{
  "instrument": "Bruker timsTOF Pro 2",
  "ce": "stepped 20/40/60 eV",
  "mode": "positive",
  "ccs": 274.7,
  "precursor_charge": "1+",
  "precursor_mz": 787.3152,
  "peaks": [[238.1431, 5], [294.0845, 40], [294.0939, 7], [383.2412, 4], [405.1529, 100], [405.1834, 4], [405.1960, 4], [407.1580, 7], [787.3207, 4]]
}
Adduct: [2M+Na]+
Formula: C20H22N4O4
Fragments: 405.1529 C20H22N4NaO4+
Name: 1-[3-(2,4-dimethylpyrimidine-5-amido)benzoyl]piperidine-2-carboxylic acid
Smiles: Cc1ncc(C(=O)Nc2cccc(C(=O)N3CCCCC3C(=O)O)c2)c(C)n1
